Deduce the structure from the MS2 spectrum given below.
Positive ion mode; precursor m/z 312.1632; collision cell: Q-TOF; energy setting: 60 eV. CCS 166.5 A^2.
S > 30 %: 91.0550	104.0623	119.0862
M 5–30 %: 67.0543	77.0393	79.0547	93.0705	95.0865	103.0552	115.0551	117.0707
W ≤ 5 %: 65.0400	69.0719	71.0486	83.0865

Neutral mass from [M+H]+: 312.1632 - 1.0073 = 311.1559 Da.
Accurate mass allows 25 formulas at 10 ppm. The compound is C16H25NO3S (+1.3 ppm, 5 rings plus double bonds).
Peak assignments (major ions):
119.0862 C9H11+, loss of C7H15NO3S
117.0707 C9H9+, loss of C7H17NO3S
104.0623 C8H8+, loss of C8H18NO3S
103.0552 C8H7+, loss of C8H19NO3S
93.0705 C7H9+, loss of C9H17NO3S
79.0547 C6H7+, loss of C10H19NO3S
77.0393 C6H5+, loss of C10H21NO3S; phenyl
The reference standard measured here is 2,4,6-trimethyl-N-[1-(oxan-4-yl)ethyl]benzene-1-sulfonamide, C16H25NO3S, Cc1cc(C)c(S(=O)(=O)NC(C)C2CCOCC2)c(C)c1.
